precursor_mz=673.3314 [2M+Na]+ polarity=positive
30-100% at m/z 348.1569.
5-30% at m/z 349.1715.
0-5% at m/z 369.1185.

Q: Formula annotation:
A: C18H20FN5
Q: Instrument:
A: Bruker timsTOF Pro 2
Q: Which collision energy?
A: 20 eV
Q: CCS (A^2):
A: 252.1
